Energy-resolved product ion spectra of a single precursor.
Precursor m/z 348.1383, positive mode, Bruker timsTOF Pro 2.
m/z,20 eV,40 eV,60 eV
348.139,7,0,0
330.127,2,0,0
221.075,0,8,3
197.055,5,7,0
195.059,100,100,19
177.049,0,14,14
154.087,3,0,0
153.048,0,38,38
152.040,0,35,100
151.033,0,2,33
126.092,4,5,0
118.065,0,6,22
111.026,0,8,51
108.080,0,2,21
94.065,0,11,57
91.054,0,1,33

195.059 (C9H11N2OS+) is most intense at low collision energy but is overtaken by 152.040 (C7H8N2S+) at high collision energy.
ADDUCT: [M+H]+
FRAGMENTS: 195.059 C9H11N2OS+; 177.049 C9H9N2S+; 153.048 C7H9N2S+; 152.040 C7H8N2S+; 151.033 C7H7N2S+; 108.080 C7H10N+; 94.065 C6H8N+
FORMULA: C17H21N3O3S
SMILES: O=C(Nc1nc(-c2cc(C)oc2C)cs1)C(C)NC(=O)C1CCC1
